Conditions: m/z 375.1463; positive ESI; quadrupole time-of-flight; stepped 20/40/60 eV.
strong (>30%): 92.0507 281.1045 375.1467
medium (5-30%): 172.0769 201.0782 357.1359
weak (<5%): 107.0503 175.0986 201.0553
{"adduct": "[M+H]+", "precursor_ion": "C21H19N4O3+", "formula": "C21H18N4O3", "groups": "amide; benzene ring; pyridine; furan; pyrazole", "smiles": "c1cccc(OCc2ccoc2C(=O)Nc2ccn(Cc3cccnc3)n2)c1"}
